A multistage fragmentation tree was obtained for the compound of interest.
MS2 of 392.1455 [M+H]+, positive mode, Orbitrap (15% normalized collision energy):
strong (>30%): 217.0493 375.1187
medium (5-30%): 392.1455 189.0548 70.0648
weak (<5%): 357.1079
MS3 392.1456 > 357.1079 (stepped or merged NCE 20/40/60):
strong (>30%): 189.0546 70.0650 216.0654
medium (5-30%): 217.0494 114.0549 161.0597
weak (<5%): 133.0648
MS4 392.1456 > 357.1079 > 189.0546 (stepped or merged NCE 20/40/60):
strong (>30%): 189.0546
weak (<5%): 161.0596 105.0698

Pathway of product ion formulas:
C18H22N3O7+ -(H5NO)-> C18H17N2O6+ -(C7H8N2O3)-> C11H9O3+
Q: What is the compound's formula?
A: C18H21N3O7
Q: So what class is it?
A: Organic acids and derivatives > Carboxylic acids and derivatives > Amino acids, peptides, and analogues
Q: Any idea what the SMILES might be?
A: Cc1c(CC(=O)NC(CCCNC(N)=O)C(=O)O)c(=O)oc2cc(O)ccc12
Q: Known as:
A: EiM07-20341
